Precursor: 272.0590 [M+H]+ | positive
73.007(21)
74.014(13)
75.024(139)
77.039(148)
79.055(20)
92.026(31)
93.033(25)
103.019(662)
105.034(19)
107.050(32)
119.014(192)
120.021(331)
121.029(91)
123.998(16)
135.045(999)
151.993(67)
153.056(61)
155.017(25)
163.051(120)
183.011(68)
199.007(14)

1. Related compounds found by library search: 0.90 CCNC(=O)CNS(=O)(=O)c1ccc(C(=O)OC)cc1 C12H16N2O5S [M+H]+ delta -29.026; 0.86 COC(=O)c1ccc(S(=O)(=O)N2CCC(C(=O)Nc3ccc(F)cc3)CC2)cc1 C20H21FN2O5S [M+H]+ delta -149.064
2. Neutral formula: C11H13NO5S
3. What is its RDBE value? 6
4. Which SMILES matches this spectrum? CNC(=O)CS(=O)(=O)c1ccc(C(=O)OC)cc1
5. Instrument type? Bruker timsTOF Pro 2
6. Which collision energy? 40 eV
7. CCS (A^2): 161.1
